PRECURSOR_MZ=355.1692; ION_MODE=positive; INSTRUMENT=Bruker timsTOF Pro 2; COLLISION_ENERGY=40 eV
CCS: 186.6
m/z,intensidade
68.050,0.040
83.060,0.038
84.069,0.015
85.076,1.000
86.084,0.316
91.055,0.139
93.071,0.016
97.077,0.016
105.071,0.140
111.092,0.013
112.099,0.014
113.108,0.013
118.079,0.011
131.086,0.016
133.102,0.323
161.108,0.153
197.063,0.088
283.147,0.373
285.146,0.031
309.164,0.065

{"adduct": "[M+H]+", "neutral_mass": "354.1613", "precursor_ion": "C17H27N2O4S+", "fragments": "283.147 C14H23N2O2S+, 133.102 C10H13+, 85.076 C4H9N2+", "diagnostic_ions": "91.055 = benzyl/tropylium", "formula": "C17H26N2O4S", "rdbe": "6", "groups": "amide; alcohol; sulfonamide; benzene ring; piperazine", "smiles": "CCC(C)c1ccc(S(=O)(=O)N2CCN(C(=O)C(C)O)CC2)cc1"}
